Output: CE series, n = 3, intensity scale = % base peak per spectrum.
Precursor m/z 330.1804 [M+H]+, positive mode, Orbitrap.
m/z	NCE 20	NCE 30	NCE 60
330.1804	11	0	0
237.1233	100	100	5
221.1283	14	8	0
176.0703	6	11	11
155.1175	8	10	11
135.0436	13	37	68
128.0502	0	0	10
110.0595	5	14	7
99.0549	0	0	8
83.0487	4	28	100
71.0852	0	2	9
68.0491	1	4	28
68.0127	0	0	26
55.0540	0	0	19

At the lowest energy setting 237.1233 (C12H17N2O3+) is the base peak; at the highest, 83.0487 (C5H7O+) is.
1. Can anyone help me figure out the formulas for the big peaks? 237.1233 C12H17N2O3+; 221.1283 C12H17N2O2+; 176.0703 C10H10NO2+; 155.1175 C8H15N2O+; 110.0595 C6H8NO+; 83.0487 C5H7O+; 68.0491 C4H6N+; 68.0127 C3H2NO+
2. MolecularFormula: C18H23N3O3
3. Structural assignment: CC1(C)CC(=O)CC(=NNC(=O)CCC(=O)Nc2ccccc2)C1
